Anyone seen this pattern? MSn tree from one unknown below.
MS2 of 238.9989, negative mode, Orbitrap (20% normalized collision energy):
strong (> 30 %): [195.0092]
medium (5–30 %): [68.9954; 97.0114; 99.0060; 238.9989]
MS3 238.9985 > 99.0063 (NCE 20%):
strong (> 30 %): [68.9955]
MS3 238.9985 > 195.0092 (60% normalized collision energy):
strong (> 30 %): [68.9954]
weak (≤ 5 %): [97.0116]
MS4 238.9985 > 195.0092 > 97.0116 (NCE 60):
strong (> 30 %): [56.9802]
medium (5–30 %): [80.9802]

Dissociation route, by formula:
C8H6F3O3S- -(C6H4O2S)-> C2H2F3O-
C8H6F3O3S- -(CO2)-> C7H6F3OS- -(C2HF3O)-> C5H5S-
Selected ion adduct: [M-H]-
Molecular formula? C8H7F3O3S
Propose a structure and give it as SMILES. O=C(O)c1ccc(COCC(F)(F)F)s1
